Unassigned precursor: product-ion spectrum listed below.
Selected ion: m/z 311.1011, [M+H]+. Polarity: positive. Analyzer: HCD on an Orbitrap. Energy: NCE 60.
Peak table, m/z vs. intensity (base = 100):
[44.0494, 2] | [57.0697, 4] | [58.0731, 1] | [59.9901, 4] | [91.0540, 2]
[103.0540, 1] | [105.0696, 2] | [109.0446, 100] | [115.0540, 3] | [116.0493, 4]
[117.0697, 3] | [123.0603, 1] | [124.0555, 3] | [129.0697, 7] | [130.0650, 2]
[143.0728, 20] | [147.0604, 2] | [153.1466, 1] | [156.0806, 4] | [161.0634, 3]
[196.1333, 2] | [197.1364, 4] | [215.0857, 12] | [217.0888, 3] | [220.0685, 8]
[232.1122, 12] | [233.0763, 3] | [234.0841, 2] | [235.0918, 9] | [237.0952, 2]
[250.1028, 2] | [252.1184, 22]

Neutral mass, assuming [M+H]+: 311.1011 - 1.0073 = 310.0938 Da.
Entry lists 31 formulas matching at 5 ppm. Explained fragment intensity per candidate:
C18H15FN2S -0.6 ppm, 97%
C8H13F3N8S +0.7 ppm, 85%
C6H15F4N6O2P +2.6 ppm, 72%
C15H13F3N2O2 +2.9 ppm, 81%
C15H16F2N2OS -4.2 ppm, 97%
Rather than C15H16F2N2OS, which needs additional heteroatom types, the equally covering C18H15FN2S is selected (-0.6 ppm, RDBE 12).
Interpreting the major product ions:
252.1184 C17H15FN+, loss of CHNS
235.0918 C17H12F+, loss of CH4N2S
232.1122 C17H14N+, loss of CH2FNS
220.0685 C16H9F+, loss of C2H7N2S
215.0857 C17H11+, loss of CH5FN2S
143.0728 C10H9N+, loss of C8H7FNS
129.0697 C10H9+, loss of C8H7FN2S
109.0446 C7H6F+, loss of C11H10N2S; fluorobenzyl
59.9901 CH2NS+, loss of C17H14FN
Substructure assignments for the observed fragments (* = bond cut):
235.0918 *C1=C(C(*)c2ccc(F)cc2)CCc2ccccc21
143.0728 *NC1=C(*)CCc2ccccc21
129.0697 *C1=C(*)c2ccccc2CC1
109.0446 *C(*)c1ccc(F)cc1
Formula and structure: C18H15FN2S; Fc1ccc(C2NC(=S)NC3=C2CCc2ccccc23)cc1
